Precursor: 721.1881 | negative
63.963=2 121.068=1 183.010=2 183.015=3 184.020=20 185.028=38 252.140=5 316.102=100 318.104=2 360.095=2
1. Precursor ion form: [2M-H]-
2. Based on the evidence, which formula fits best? C18H19NO5S
3. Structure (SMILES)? COc1cccc(CS(=O)(=O)N2CCC(C(=O)O)c3ccccc32)c1
4. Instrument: Bruker timsTOF Pro 2
5. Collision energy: 40 eV
6. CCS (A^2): 248.0
